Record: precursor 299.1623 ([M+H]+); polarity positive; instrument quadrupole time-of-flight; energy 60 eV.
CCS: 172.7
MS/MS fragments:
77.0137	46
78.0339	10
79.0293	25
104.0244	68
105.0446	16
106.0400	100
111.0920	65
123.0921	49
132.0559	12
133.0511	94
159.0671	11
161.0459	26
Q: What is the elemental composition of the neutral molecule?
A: C15H18N6O
Q: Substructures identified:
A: aniline nitrogen; nitrile; pyrazole
Q: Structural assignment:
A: Cc1nn(C)c(C)c1C1OCCC1Nc1cnc(C#N)cn1
